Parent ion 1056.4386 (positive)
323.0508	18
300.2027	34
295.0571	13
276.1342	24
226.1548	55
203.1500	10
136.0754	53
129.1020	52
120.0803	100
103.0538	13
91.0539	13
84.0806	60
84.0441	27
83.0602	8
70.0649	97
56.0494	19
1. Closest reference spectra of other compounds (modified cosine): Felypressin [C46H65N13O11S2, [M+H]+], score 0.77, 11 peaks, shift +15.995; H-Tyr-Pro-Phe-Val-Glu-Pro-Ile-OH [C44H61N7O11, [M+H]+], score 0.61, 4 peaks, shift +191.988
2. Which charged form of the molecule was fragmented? [M+H]+
3. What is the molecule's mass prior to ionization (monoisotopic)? 1055.4317
4. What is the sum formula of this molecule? C46H65N13O12S2
5. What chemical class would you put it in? Carboxylic acids and derivatives / Amino acids, peptides, and analogues
6. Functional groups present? amide, lactam, phenol, primary amine, benzene ring, pyrrolidine
7. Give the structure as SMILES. c1ccc(CC2NC(=O)C(Cc3ccc(O)cc3)NC(=O)C(N)CSSCC(C(=O)N3CCCC3C(=O)NC(CCCCN)C(=O)NCC(N)=O)NC(=O)C(CC(N)=O)NC(=O)C(CCC(N)=O)NC2=O)cc1
8. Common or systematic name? Lypressin
9. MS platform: Orbitrap ID-X, MSn scans merged into one pseudo-MS2
10. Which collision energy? NCE 20/30/40/60 merged
